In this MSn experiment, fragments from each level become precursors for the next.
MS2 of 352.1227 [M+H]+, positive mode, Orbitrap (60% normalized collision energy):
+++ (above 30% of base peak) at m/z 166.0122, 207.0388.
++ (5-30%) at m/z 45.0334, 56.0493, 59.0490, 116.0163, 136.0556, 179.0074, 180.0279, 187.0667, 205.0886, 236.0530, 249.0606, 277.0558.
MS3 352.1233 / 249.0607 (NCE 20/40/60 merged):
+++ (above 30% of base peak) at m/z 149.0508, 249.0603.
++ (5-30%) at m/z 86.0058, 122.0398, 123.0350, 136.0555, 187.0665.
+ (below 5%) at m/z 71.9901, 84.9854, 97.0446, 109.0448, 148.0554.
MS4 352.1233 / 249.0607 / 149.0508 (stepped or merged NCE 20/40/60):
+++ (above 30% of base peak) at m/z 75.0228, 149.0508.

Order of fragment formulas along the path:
C15H19FN5O2S+, minus C4H9NO2 gives C11H10FN4S+
FORMULA: C15H18FN5O2S
SMILES: COCCNC(=O)CSc1nnc2n1CCN2c1ccc(F)cc1
